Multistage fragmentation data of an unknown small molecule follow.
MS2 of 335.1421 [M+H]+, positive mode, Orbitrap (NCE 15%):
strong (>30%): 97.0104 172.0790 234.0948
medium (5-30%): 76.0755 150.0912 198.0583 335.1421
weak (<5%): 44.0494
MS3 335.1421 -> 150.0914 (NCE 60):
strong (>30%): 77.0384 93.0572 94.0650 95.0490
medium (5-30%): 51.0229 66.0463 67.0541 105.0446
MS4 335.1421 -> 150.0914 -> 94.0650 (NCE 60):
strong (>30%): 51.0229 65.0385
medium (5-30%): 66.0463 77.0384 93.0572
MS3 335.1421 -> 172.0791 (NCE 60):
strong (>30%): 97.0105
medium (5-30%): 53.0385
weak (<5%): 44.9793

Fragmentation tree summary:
C17H23N2O3S+ -(C9H9NO2)-> C8H14NOS+
Q: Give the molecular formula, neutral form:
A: C17H22N2O3S
Q: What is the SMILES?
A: CCOc1ccccc1NC(=O)N(CCOC)Cc1ccsc1
